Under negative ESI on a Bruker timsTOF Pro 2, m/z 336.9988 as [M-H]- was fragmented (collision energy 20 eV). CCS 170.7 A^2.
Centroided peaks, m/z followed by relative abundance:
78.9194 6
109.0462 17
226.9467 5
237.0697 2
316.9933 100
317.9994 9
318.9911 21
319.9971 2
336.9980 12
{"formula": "C14H12BrFN2O2", "smiles": "Cn1cc(NC(=O)Cc2ccccc2F)cc(Br)c1=O"}
